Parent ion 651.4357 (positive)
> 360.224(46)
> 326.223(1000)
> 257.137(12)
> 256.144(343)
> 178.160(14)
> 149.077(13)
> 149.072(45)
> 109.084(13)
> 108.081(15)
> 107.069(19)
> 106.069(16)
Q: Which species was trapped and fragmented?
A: [2M+H]+
Q: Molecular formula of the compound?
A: C20H27N3O
Q: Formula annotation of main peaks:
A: 326.223 C20H28N3O+; 256.144 C15H18N3O+; 149.072 C8H9N2O+
Q: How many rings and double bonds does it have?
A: 9
Q: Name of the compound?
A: 2-methyl-3-[(3-methylbutan-2-yl)amino]-N-[(3-methylpyridin-4-yl)methyl]benzamide
Q: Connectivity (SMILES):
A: Cc1cnccc1CNC(=O)c1cccc(NC(C)C(C)C)c1C
Q: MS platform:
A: Bruker timsTOF Pro 2
Q: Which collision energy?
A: stepped 20/40/60 eV
Q: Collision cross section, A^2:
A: 268.9
